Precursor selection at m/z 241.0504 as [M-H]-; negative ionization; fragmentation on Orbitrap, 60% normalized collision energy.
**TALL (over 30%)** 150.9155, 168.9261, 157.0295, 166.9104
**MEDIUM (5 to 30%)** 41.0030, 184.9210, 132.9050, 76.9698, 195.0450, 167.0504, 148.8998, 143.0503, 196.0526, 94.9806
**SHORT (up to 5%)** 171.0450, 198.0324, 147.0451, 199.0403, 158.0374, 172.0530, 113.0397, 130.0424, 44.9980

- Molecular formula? C14H10O4
- Which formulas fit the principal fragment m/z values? 196.0526 C13H8O2-; 195.0450 C13H7O2-
- What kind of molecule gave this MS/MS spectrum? Phenylpropanoids and polyketides / 2-arylbenzofuran flavonoids
- Which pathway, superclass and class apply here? Shikimates and Phenylpropanoids > Isoflavonoids
- Top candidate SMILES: Oc1cc(O)cc(-c2cc3ccc(O)cc3o2)c1
- So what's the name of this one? Moracin M
- Organisms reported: Veratrum taliense, Morus nigra, Morus alba, Morus wittiorum and others
